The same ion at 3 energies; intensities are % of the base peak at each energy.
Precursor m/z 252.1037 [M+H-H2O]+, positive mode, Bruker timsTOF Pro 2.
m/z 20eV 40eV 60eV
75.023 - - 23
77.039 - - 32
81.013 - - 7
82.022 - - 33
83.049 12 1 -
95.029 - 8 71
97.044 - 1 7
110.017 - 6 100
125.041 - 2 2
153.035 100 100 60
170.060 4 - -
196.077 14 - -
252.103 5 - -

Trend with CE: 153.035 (C8H6FO2+) dominant early, 110.017 (C6H3FO+) dominant late.
Which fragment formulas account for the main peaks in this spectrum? 196.077 C10H11FNO2+, 153.035 C8H6FO2+, 110.017 C6H3FO+, 95.029 C6H4F+, 83.049 C5H7O+, 82.022 C5H3F+, 77.039 C6H5+, 75.023 C6H3+. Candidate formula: C13H16FNO4. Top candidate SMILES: COc1ccc(C(=O)NC(C)C(C)C(=O)O)c(F)c1.
